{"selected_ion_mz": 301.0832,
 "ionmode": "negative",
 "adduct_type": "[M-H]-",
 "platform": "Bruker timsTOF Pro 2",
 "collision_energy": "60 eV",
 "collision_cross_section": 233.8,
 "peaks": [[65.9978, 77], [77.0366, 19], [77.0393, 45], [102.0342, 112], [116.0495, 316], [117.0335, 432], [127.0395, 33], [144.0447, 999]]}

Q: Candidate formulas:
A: C7H16ClFN6O4 (-0.3 ppm), C15H14N2O5 (+0.7 ppm), C9H20Cl2N4O3 (-2.5 ppm), C11H10N8O3 (+9.6 ppm); 52 CHNOPSFCl formulas within 10 ppm
Q: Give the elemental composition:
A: C15H14N2O5
Q: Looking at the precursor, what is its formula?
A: C15H13N2O5-
Q: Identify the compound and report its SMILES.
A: O=C(O)C1COCCN1C(=O)c1coc(-c2ccccc2)n1
